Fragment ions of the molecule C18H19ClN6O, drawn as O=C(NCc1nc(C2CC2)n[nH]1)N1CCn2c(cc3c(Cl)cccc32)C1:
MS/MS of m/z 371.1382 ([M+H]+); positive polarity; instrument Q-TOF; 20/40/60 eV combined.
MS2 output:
**over 30%** 122.072; 165.078; 190.043; 207.069; 371.140
**5 to 30%** 143.074; 154.066; 155.072; 164.027; 169.077; 178.043; 197.072; 198.079; 233.049
**up to 5%** 170.084
Ion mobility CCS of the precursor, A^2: 186.3
